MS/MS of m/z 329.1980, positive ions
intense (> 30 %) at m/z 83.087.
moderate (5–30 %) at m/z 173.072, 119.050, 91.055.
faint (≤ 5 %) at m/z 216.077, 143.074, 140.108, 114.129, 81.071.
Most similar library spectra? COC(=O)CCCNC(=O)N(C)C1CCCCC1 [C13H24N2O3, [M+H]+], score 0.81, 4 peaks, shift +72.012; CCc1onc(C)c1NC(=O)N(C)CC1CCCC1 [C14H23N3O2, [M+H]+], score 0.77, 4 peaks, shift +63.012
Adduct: [M+H]+
What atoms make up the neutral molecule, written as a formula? C18H24N4O2
Elucidated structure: Cc1ccccc1-c1nc(CNC(=O)N(C)CC2CCCC2)no1
Which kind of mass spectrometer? Bruker timsTOF Pro 2
Collision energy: 40 eV
CCS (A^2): 182.5
